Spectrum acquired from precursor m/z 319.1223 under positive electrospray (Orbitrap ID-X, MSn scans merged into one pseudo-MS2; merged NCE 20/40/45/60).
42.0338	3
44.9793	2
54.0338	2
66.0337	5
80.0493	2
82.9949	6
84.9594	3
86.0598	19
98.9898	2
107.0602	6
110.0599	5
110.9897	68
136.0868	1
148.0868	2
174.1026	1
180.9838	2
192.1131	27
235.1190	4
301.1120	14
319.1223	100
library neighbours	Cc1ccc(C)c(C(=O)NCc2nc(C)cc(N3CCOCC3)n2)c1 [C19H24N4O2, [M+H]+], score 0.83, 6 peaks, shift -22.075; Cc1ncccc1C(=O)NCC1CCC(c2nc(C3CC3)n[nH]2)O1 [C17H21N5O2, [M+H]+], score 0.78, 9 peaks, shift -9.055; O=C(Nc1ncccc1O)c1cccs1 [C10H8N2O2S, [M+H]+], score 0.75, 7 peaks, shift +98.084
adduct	[M+H]+
formula	C15H18N4O2S
precursor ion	C15H19N4O2S+
fragments	301.1120 C15H17N4OS+; 235.1190 C11H15N4O2+; 192.1131 C10H14N3O+; 110.9897 C5H3OS+; 107.0602 C6H7N2+; 86.0598 C4H8NO+; 82.9949 C4H3S+; 66.0337 C4H4N+
neutral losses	H2O (water) to 301.1120
smiles	C1CN(c2cc(C)nc(CNC(=O)c3cccs3)n2)CCO1
